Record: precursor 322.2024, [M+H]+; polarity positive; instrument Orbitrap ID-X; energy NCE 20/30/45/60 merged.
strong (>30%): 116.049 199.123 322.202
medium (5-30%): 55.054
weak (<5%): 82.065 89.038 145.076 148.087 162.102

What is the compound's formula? C19H23N5
What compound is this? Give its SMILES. Cc1cnc(N(C)C2CCCN(Cc3cccc(C#N)c3)C2)nc1
